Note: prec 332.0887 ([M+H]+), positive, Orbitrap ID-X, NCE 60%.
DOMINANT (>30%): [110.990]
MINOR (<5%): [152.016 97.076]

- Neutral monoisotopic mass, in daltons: 331.0813
- Formula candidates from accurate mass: C16H17N3OS2 (+0.4 ppm), C16H9N7O2 (-1.1 ppm), C18H12F3NO2 (-1.8 ppm), C7H14F5N3O6 (+3.5 ppm); 34 CHNOPSFCl formulas within 5 ppm
- Formula: C16H17N3OS2
- Top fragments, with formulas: 110.990 C5H3OS+
- Detected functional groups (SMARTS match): amide, thiophene, pyrazole
- Which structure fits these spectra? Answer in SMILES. Cc1cc(C)n(C(CNC(=O)c2cccs2)c2cccs2)n1
